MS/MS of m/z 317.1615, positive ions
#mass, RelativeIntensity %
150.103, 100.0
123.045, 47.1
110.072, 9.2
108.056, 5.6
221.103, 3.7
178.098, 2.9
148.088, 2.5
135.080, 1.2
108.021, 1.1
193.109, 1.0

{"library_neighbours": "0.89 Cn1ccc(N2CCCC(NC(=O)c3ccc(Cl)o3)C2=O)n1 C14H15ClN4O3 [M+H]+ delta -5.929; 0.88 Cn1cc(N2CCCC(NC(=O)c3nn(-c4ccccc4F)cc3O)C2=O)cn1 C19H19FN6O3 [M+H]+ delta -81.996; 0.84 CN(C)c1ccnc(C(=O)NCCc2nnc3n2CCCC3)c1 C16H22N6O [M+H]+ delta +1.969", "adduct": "[M+H]+", "neutral_mass": "316.1535", "candidate_formulas": "C16H20N4O3 (+2.2 ppm), C14H22F2N4S (+2.8 ppm), C12H26ClFN2O4 (-7.2 ppm), C11H18F2N8O (-9.3 ppm); 36 CHNOPSFCl formulas within 10 ppm", "formula": "C16H20N4O3", "fragments": "221.103 C10H13N4O2+; 150.103 C8H12N3+; 123.045 C7H7O2+; 110.072 C5H8N3+; 108.056 C5H6N3+", "smiles": "CCc1ccc(C(=O)NC2CCCN(c3ccn(C)n3)C2=O)o1", "instrument": "Bruker timsTOF Pro 2", "collision_energy": "40 eV", "ccs": "177.7"}
